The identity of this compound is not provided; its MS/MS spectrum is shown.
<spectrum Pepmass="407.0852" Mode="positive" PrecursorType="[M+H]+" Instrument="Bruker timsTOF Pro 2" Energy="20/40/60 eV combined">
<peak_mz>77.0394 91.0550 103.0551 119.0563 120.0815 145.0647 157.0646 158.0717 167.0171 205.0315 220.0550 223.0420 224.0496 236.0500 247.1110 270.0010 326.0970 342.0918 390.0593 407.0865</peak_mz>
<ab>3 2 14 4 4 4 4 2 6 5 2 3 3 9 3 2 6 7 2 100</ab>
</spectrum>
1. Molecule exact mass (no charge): 406.0769
2. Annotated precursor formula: C17H19N4O4S2+
3. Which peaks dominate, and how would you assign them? 326.0970 C17H16N3O2S+; 236.0500 C10H10N3O2S+; 167.0171 C8H7O2S+; 120.0815 C8H10N+; 103.0551 C8H7+
4. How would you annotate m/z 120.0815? C8H10N+
5. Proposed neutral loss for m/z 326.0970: H3NO2S
6. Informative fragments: 91.0550 = benzyl/tropylium, 77.0394 = phenyl
7. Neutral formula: C17H18N4O4S2
8. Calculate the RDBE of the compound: 11
9. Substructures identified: aniline nitrogen, sulfonamide, benzene ring, pyrimidine
10. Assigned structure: CS(=O)(=O)c1ccc2ncnc(NCCc3ccc(S(N)(=O)=O)cc3)c2c1
